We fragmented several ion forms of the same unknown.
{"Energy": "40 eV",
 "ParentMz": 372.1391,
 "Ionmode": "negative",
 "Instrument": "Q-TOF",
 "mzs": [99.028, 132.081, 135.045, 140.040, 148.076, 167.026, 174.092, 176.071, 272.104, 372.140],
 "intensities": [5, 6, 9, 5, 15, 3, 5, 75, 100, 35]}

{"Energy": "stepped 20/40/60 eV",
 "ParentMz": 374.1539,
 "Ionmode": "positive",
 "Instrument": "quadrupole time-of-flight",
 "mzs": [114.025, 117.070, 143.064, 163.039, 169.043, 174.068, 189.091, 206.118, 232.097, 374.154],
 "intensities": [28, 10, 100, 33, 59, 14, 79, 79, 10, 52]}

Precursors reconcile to 373.1464 from 372.1391 as [M-H]-, 373.1466 from 374.1539 as [M+H]+.
{"formula": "C19H23N3O3S", "fragments": "from the [M+H]+ precursor, 206.118 C12H16NO2+, 189.091 C12H13O2+, 169.043 C7H9N2OS+, 143.064 C6H11N2S+, 114.025 C4H6N2S+", "smiles": "CCCc1csc(NC(=O)N2CCCC2c2ccc3c(c2)OCCO3)n1"}
